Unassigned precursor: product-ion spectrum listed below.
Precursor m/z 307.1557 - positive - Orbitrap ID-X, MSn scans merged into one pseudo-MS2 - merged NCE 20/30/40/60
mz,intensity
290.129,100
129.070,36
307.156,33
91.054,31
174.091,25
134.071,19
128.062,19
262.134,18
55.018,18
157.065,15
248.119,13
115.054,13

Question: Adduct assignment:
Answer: [M+H]+
Question: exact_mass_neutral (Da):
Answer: 306.1481
Question: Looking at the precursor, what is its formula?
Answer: C18H19N4O+
Question: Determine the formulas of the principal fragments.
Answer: 290.129 C18H16N3O+, 174.091 C11H12NO+, 134.071 C7H8N3+, 129.070 C10H9+, 91.054 C7H7+
Question: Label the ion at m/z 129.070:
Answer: C10H9+
Question: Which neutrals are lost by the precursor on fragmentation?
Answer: H3N (ammonia) to 290.129
Question: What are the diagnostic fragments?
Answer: 91.054 = benzyl/tropylium
Question: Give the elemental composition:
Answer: C18H18N4O
Question: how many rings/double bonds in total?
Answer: 12
Question: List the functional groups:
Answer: lactam; nitrile; benzene ring; pyridine
Question: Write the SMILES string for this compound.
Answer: Cc1cc(NC2CCC(=O)NC2c2ccccc2)ncc1C#N
